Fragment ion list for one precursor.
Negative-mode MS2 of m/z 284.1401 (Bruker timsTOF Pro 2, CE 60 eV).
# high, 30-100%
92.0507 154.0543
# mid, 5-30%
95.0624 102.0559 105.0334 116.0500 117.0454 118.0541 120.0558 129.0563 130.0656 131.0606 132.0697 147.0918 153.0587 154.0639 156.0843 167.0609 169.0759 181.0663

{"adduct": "[M-H]-", "formula": "C16H19N3O2", "groups": "carboxylic acid; tertiary amine; benzene ring; pyrazole", "smiles": "CCC(C(=O)O)N1CCc2c(cnn2-c2ccccc2)C1"}
